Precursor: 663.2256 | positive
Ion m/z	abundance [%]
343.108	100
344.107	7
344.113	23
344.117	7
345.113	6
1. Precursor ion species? [2M+Na]+
2. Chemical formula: C16H20N2O3S
3. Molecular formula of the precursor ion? C32H40N4NaO6S2+
4. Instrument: Bruker timsTOF Pro 2
5. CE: 20 eV
6. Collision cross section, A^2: 257.9
